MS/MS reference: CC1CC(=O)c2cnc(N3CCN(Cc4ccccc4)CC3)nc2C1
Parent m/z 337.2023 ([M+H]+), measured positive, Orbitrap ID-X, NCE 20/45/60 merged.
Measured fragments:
**short, 0-5%** 65.0382,158.0963,162.0658,230.1291
**medium, 5-30%** 245.1398
**tall, 30-100%** 91.0538,204.1132,337.2022
